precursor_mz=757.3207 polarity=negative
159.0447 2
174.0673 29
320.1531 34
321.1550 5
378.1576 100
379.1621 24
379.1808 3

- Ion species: [2M-H]-
- Neutral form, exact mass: 379.1644
- Write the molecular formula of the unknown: C20H21N5O3
- Formula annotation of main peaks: 378.1576 C20H20N5O3-, 320.1531 C18H18N5O-, 174.0673 C9H8N3O-
- Ring/double-bond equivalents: 13
- Structure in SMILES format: CCNC(=O)c1cccc(NC(=O)COc2ccc(-c3ncnn3C)cc2)c1
- Instrument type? Bruker timsTOF Pro 2
- Collision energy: 20/40/60 eV combined
- CCS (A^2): 263.1
